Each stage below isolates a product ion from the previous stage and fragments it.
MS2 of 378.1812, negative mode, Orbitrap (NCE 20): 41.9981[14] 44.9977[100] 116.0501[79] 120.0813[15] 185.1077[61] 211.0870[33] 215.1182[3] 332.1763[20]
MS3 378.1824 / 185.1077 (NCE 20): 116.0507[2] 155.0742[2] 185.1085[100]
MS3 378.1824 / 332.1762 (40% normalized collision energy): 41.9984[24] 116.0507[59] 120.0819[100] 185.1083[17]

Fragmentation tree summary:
C22H24N3O3-, minus C10H11NO3 gives C12H13N2-
C22H24N3O3-, minus CH2O2 gives C21H22N3O-
{"adduct": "[M+HCOO]-", "formula": "C21H23N3O", "smiles": "C(#N)C(c1ccccc1)C1CCCN1C(=O)Nc1ccc(CC)cc1"}
